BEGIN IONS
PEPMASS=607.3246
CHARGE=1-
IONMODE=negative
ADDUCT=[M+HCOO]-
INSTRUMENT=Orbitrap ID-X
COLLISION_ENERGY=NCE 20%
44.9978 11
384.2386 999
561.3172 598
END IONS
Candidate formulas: C27H47FN2O9 (-0.3 ppm), C31H42N6O4 (-0.6 ppm), C22H50N4O10S (+2.9 ppm), C28H55Cl2F2O2P (-3.7 ppm), C20H48Cl2N10O4 (+4.8 ppm); 122 CHNOPSFCl formulas within 5 ppm. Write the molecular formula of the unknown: C31H42N6O4. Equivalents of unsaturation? 14. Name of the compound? Tandutinib. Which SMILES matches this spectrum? COc1cc2c(N3CCN(C(=O)Nc4ccc(OC(C)C)cc4)CC3)ncnc2cc1OCCCN1CCCCC1.
